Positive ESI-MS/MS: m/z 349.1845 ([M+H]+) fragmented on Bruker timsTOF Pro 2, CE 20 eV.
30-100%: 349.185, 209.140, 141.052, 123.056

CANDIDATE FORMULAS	C17H27ClF2N2O (-2.2 ppm), C18H22F2N4O (+3.0 ppm), C9H26ClFN8O3 (-8.1 ppm), C12H27F3N4O2S (-9.9 ppm); 42 CHNOPSFCl formulas within 10 ppm
FORMULA	C18H22F2N4O
FRAGMENTS	209.140 C10H17N4O+, 141.052 C8H7F2+, 123.056 C6H7N2O+
SMILES	Cc1c(C(=O)N2CCN(C(C)c3ccc(F)cc3F)CC2)cnn1C
